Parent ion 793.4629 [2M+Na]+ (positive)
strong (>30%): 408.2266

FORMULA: C22H31N3O3
PRECURSOR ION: C44H62N6NaO6+
INSTRUMENT: Bruker timsTOF Pro 2
COLLISION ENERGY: 40 eV
CCS: 272.1
